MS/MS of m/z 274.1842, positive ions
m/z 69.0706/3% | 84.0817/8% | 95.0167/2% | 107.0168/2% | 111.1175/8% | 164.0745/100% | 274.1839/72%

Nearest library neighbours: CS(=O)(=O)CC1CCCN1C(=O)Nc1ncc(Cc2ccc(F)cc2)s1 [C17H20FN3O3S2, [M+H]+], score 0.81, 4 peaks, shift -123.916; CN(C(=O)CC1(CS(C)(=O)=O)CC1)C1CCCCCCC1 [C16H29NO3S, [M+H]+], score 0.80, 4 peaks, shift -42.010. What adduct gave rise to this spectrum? [M+H]+. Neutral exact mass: 273.1763. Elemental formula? C14H27NO2S. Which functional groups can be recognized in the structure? sulfone, tertiary amine. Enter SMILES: CCC1CCC(N(CCS(C)(=O)=O)C2CC2)CC1. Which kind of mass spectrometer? Bruker timsTOF Pro 2. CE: stepped 20/40/60 eV. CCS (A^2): 164.0.
